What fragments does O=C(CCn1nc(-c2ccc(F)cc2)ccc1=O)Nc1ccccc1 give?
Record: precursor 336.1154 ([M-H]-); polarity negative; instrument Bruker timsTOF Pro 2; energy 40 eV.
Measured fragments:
strong (>30%): 189.047 189.056
medium (5-30%): 162.075 175.070 [C10H8FN2-] 189.129
weak (<5%): 134.043
